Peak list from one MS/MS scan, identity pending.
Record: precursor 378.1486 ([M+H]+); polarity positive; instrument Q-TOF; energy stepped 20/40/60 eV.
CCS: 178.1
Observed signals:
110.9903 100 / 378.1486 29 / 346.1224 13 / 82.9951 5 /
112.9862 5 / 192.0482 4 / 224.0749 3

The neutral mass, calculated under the [M+H]+ assumption, is 378.1486 - 1.0073 = 377.1413 Da.
formula_candidates=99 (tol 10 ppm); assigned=C18H23N3O4S; error=+1.1 ppm; rdbe=9
Peak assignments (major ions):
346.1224 C17H20N3O3S+, loss of methanol (CH4O)
224.0749 C11H14NO2S+, loss of C7H10N2O2
192.0482 C10H10NOS+, loss of C8H14N2O3
110.9903 C5H3OS+, loss of C13H21N3O3
82.9951 C4H3S+, loss of C14H21N3O4
Annotated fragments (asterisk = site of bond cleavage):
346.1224 *C1(c2nc(C3CCOCC3)no2)CCN(C(=O)c2ccsc2)CC1
224.0749 *C1(OC)CCN(C(=O)c2ccsc2)CC1
192.0482 *C1(*)CCN(C(=O)c2ccsc2)CC1
110.9903 *C(=O)c1ccsc1
Formula C18H23N3O4S - structure COC1(c2nc(C3CCOCC3)no2)CCN(C(=O)c2ccsc2)CC1.
